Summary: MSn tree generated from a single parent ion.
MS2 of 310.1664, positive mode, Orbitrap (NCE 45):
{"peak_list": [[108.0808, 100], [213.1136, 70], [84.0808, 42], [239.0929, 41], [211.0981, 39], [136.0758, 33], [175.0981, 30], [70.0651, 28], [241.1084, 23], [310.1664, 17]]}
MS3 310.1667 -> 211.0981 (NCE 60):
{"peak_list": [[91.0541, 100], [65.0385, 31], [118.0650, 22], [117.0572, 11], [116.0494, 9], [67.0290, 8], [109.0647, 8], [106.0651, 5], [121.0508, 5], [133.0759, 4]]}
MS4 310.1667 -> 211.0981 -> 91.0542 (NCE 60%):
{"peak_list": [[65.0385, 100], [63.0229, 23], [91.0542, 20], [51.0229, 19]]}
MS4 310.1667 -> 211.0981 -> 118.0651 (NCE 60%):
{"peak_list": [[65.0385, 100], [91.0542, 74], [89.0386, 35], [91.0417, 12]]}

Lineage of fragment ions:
C17H20N5O+ -(C5H9NO)-> C12H11N4+ -(C5H4N4)-> C7H7+
1. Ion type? [M+H]+
2. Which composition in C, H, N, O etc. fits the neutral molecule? C17H19N5O
3. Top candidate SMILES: Cc1cccc(-c2nc3nc(CN4CCCC4)cc(=O)n3[nH]2)c1
4. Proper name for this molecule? 2-(3-METHYLPHENYL)-5-[(PYRROLIDIN-1-YL)METHYL]-4H,7H-[1,2,4]TRIAZOLO[1,5-A]PYRIMIDIN-7-ONE
